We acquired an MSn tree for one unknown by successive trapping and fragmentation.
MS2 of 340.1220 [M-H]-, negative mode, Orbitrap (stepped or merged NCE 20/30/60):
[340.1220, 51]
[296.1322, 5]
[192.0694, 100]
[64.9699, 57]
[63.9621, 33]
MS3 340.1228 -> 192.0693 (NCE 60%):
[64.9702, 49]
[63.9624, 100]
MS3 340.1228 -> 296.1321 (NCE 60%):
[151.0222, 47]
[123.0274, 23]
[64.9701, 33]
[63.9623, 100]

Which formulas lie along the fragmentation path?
C16H22NO5S- -(C9H8O2)-> C7H14NO3S-
C16H22NO5S- -(CO2)-> C15H22NO3S-
{"formula": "C16H23NO5S", "smiles": "Cc1cc(C(=O)O)cc(S(=O)(=O)N(C)CC2CCCOC2)c1C"}
